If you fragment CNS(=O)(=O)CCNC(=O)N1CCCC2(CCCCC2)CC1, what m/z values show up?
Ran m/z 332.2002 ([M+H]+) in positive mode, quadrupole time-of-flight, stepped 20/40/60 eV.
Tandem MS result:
strong (>30%): 194.1545 332.2007
medium (5-30%): 81.0705 95.0860 109.1016 301.1585
weak (<5%): 67.0548 84.0812 86.0606 93.0704 98.0604 112.0761 126.0920 149.1328 152.1440 177.1280
Collision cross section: 263.3
